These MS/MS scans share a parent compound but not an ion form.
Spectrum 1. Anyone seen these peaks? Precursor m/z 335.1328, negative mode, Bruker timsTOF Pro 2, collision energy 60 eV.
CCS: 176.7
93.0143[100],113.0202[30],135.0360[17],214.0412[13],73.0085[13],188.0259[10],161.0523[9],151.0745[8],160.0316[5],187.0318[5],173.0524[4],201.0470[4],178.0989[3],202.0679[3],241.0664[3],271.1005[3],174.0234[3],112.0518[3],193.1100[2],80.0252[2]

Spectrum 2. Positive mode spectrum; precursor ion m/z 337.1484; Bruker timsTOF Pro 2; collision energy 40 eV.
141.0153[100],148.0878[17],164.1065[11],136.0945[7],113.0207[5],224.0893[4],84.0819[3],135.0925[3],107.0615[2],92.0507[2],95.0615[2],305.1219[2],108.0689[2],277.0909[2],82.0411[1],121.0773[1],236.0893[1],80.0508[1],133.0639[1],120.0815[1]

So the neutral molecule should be 336.1401 from 335.1328 as [M-H]-, 336.1411 from 337.1484 as [M+H]+.
FORMULA: C16H18F2N4O2
FRAGMENTS: from the [M-H]- precursor, 271.1005 C14H12FN4O-, 178.0989 C9H12N3O-, 113.0202 C6H3F2-, 93.0143 C6H2F-, 73.0085 C6H-
SMILES: COCc1n[nH]c(C2CCCCN2C(=O)c2cc(F)ccc2F)n1
